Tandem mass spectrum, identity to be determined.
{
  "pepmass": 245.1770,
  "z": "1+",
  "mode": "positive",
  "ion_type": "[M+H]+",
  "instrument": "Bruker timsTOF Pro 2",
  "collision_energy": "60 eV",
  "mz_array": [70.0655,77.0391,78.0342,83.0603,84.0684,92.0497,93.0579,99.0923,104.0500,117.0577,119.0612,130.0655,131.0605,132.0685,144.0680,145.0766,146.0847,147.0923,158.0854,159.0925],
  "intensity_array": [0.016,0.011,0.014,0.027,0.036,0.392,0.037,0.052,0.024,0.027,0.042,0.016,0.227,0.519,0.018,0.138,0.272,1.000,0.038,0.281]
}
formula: C14H20N4
smiles: Cc1ccn2c(CN3CCNCC3)c(C)nc2c1
name: 1-({2,7-dimethylimidazo[1,2-a]pyridin-3-yl}methyl)piperazine
